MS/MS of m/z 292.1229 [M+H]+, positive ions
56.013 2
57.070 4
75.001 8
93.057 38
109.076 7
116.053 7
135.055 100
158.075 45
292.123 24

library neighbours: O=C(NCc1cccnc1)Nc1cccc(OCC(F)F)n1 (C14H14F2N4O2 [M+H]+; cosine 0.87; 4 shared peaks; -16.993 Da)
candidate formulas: C14H23Cl2NO (-0.2 ppm), C13H17N5OS (+0.8 ppm), C8H20F2N3O4P (-1.1 ppm), C12H19ClFN3O2 (+2.2 ppm), C11H22N3O2PS (-4.8 ppm); 13 CHNOPSFCl formulas within 5 ppm
formula: C13H17N5OS
fragments: 158.075 C6H12N3S+; 135.055 C7H7N2O+; 93.057 C6H7N+
diagnostic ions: 57.070 = butyl cation
rdbe: 8
smiles: CC(C)(C)c1nsc(NC(=O)NCc2cccnc2)n1
name: 3-(3-tert-butyl-1,2,4-thiadiazol-5-yl)-1-[(pyridin-3-yl)methyl]urea
instrument: Orbitrap ID-X
collision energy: NCE 15/20/30/60 merged
